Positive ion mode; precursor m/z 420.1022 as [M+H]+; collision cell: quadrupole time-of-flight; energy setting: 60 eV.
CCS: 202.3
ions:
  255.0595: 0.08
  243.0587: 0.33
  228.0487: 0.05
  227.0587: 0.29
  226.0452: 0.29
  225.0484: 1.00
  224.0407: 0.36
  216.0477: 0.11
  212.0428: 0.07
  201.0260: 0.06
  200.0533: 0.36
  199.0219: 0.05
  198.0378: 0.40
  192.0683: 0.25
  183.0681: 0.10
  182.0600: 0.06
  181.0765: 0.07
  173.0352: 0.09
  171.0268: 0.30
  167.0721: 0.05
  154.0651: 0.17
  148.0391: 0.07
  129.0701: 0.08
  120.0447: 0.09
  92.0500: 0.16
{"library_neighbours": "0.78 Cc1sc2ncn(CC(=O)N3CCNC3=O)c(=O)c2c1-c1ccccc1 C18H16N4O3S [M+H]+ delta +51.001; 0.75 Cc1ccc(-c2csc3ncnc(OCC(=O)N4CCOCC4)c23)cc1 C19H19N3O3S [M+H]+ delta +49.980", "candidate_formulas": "C22H15ClFN5O (0.0 ppm), C14H16ClF6N5O (+0.4 ppm), C15H17N9O2S2 (+0.6 ppm), C22H17N3O4S (+2.3 ppm), C12H27ClN5O3PS2 (-7.7 ppm); 225 CHNOPSFCl formulas within 10 ppm", "formula": "C22H17N3O4S", "fragments": "243.0587 C13H11N2OS+, 225.0484 C13H9N2S+, 92.0500 C6H6N+", "smiles": "Cc1sc2ncn(CC(=O)Nc3ccc4c(c3)OCO4)c(=O)c2c1-c1ccccc1"}
